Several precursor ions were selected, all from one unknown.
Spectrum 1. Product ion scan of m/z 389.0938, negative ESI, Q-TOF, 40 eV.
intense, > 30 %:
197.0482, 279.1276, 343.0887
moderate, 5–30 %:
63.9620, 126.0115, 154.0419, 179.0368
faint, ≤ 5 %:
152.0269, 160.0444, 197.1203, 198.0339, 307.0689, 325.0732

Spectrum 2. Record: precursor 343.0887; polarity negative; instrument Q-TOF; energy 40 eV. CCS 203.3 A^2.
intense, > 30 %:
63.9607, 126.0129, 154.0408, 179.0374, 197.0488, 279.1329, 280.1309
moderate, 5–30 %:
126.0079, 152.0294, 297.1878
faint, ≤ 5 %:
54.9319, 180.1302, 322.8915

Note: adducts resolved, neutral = 344.0956 from 389.0938 as [M+HCOO]-, 344.0960 from 343.0887 as [M-H]-.
1. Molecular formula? C15H21ClN2O3S
2. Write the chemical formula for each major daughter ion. from the [M+HCOO]- precursor, 343.0887 C15H20ClN2O3S-, 279.1276 C15H20ClN2O-, 197.0482 C9H10ClN2O-, 179.0368 C9H8ClN2-, 154.0419 C8H9ClN-
3. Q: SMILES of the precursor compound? CCNc1ccc(Cl)cc1C(=O)NCC1CCS(=O)(=O)CC1
